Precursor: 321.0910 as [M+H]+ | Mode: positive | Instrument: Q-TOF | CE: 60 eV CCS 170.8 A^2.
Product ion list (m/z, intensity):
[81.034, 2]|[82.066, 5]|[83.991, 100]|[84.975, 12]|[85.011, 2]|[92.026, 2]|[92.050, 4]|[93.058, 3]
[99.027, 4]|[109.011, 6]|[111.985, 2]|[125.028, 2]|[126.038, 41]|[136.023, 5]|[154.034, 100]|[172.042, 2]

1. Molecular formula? C15H16N2O4S
2. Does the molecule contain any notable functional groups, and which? carboxylic acid, amide, benzene ring, thiazole
3. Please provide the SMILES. CC(C)c1nc(C(=O)Nc2cccc(OCC(=O)O)c2)cs1
